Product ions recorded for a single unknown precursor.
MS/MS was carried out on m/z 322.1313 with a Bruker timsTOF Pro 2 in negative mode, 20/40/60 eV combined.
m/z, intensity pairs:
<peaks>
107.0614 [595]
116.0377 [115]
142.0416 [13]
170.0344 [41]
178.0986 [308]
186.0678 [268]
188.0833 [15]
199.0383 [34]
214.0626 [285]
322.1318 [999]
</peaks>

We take [M-H]-, so the intact neutral weighs 322.1313 + 1.0073 = 323.1386 Da.
Entry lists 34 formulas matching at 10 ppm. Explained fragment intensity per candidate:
C17H17N5O2 +1.1 ppm, 100%
C14H18FN5O3 -2.4 ppm, 100%
C12H18ClN9 +3.7 ppm, 100%
The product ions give C17H17N5O2 and C12H18ClN9 the same support; formula: C17H17N5O2 (+1.1 ppm, RDBE 12).
Working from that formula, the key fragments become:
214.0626 C11H8N3O2-, loss of C6H8N2
199.0383 C10H5N3O2-, loss of C7H11N2
186.0678 C10H8N3O-, loss of C7H8N2O
178.0986 C9H12N3O-, loss of C8H4N2O
170.0344 C9H4N3O-, loss of C8H12N2O
116.0377 C7H4N2-, loss of C10H12N3O2
107.0614 C6H7N2-, loss of C11H9N3O2
Output: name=2-[1-(1H-1,3-benzodiazol-5-yl)-N-methylformamido]-N-(5-methylpyridin-2-yl)acetamide; formula=C17H17N5O2; smiles=Cc1ccc(NC(=O)CN(C)C(=O)c2ccc3[nH]cnc3c2)nc1
